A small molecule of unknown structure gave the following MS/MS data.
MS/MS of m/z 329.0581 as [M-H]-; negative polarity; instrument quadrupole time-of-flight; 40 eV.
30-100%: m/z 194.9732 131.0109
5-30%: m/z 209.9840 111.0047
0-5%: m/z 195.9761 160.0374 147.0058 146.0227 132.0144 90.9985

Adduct [M-H]- -> M = 329.0581 + 1.0073 = 330.0654 Da
Taking C14H13F3N2O2S from the 99 candidates at 10 ppm (+1.2 ppm error, RDBE 8).
Assign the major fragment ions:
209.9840 C6H3F3NO2S-, loss of C8H9N
194.9732 C6H2F3O2S-, loss of C8H10N2
131.0109 C6H2F3-, loss of C8H10N2O2S
111.0047 C6HF2-, loss of C8H11FN2O2S
Assign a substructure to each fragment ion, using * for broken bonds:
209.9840 *NS(=O)(=O)c1cc(F)c(F)c(F)c1
194.9732 *S(=O)(=O)c1cc(F)c(F)c(F)c1
131.0109 *c1cc(F)c(F)c(F)c1
Spectrum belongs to N-(2-amino-2-phenylethyl)-3,4,5-trifluorobenzene-1-sulfonamide (C14H13F3N2O2S); structure given as NC(CNS(=O)(=O)c1cc(F)c(F)c(F)c1)c1ccccc1.
